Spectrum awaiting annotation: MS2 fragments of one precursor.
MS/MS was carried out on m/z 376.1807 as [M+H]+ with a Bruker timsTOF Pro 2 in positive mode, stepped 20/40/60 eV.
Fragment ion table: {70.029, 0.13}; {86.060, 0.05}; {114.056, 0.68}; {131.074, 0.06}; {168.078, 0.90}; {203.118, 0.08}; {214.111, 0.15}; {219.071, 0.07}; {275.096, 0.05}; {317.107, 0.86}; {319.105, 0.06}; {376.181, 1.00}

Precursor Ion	C18H26N5O2S+
Fragments	317.107 C15H17N4O2S+, 275.096 C13H15N4OS+, 219.071 C10H11N4S+, 214.111 C8H16N5S+, 70.029 C3H4NO+
Formula	C18H25N5O2S
Rdbe	9
Groups	amide, thioether, benzene ring, morpholine
Smiles	CCCNC(=O)CSc1nnc(N2CCOCC2)n1-c1ccc(C)cc1
